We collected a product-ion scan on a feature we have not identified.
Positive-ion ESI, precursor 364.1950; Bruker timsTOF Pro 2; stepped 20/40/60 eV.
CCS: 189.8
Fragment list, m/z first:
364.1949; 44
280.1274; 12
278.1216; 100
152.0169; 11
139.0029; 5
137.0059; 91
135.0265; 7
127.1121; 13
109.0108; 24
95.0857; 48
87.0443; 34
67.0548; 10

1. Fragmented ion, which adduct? [M+H]+
2. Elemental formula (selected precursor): C20H30NO3S+
3. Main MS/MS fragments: 278.1216 C15H20NO2S+; 137.0059 C7H5OS+; 95.0857 C7H11+
4. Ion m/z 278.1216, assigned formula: C15H20NO2S+
5. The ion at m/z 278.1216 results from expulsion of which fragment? C5H10O
6. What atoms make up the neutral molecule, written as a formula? C20H29NO3S
7. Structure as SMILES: COC1C(C)C(NC(=O)c2ccccc2SCC2CCCO2)C1(C)C
8. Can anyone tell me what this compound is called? N-(3-methoxy-2,2,4-trimethylcyclobutyl)-2-{[(oxolan-2-yl)methyl]sulfanyl}benzamide
